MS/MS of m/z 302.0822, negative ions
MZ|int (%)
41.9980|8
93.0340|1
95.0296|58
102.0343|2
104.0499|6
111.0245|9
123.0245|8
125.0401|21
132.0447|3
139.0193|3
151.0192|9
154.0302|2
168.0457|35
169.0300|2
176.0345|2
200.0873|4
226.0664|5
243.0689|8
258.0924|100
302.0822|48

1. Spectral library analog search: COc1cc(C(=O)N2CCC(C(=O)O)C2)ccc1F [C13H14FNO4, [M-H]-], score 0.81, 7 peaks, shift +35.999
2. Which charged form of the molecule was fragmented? [M-H]-
3. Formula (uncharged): C16H14FNO4
4. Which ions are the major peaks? 258.0924 C15H13FNO2-, 243.0689 C14H10FNO2-, 95.0296 C6H4F-
5. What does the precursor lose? CO2 (carbon dioxide) to 258.0924
6. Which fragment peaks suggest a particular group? 41.9980 = cyanate
7. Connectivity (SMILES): COc1ccc(F)cc1C(=O)NCc1ccc(C(=O)O)cc1
8. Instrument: Orbitrap ID-X
9. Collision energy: 30% (normalized)
